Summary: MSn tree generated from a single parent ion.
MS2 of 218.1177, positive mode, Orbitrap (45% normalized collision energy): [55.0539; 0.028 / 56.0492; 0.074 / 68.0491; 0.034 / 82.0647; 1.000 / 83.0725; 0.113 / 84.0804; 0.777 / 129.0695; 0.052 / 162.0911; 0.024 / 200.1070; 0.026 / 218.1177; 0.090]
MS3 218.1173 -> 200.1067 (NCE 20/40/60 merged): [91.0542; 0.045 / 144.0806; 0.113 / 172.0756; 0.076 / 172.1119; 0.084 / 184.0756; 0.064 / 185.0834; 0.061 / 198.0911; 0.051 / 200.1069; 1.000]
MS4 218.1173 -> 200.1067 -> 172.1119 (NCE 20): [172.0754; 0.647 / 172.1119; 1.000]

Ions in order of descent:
C13H16NO2+ -(H2O)-> C13H14NO+ -(CO)-> C12H14N+
{"adduct": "[M+H]+", "formula": "C13H15NO2", "class": "Organoheterocyclic compounds > Indolizidines", "smiles": "O=C1C=C2C=CC3CC2(O1)C1CCCCN31"}
